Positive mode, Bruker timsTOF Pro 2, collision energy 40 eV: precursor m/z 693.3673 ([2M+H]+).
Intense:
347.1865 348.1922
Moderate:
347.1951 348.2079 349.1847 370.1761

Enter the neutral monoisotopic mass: 346.1794. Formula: C21H22N4O. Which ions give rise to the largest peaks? 347.1865 C21H23N4O+. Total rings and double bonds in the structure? 13.
